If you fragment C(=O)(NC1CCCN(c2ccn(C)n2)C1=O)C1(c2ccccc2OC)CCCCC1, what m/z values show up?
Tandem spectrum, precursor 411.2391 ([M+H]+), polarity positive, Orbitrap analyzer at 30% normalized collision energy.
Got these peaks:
121.064 999 C8H9O+
189.127 616 C13H17O+
195.124 59 C9H15N4O+
